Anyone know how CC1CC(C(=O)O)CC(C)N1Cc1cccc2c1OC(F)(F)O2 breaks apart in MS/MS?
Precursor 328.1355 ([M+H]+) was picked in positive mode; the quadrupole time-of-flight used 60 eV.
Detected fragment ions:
# TALL [>30%]
105.034 / 77.039 / 171.026
# SHORT [<5%]
110.097
